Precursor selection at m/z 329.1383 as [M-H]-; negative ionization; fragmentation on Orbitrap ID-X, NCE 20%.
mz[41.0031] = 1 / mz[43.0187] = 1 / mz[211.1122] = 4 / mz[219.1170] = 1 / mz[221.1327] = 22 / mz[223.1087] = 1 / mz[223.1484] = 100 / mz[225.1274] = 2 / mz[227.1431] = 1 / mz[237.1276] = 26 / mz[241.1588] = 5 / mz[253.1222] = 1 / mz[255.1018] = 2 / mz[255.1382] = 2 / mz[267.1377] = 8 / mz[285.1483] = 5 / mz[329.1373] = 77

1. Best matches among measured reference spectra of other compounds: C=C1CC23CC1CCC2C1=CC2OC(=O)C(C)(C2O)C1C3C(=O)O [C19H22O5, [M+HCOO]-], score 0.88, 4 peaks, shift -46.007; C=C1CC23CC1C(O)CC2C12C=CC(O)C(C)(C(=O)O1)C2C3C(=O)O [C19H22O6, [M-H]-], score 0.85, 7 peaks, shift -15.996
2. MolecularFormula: C19H22O5
3. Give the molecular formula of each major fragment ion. 285.1483 C18H21O3-; 267.1377 C18H19O2-; 241.1588 C17H21O-; 237.1276 C17H17O-; 223.1484 C17H19-; 221.1327 C17H17-; 211.1122 C15H15O-
4. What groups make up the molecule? carboxylic acid, lactone, alcohol
5. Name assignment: Gibberellin A7
6. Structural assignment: C=C1CC23CC1CCC2C12C=CC(O)C(C)(C(=O)O1)C2C3C(=O)O
7. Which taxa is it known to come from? Fusarium fujikuroi, Pseudotsuga menziesii
